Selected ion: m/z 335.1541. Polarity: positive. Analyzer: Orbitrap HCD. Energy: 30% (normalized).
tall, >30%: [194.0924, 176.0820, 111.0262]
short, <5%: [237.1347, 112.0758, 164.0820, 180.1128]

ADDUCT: [M+H]+
FORMULA: C16H22N4O2S
FRAGMENTS: 194.0924 C9H12N3O2+; 176.0820 C9H10N3O+; 111.0262 C6H7S+
GROUPS: urea, thiophene, pyrazole
SMILES: Cc1ccc(CN(C)C(=O)Nc2cc(C3CCCO3)nn2C)s1
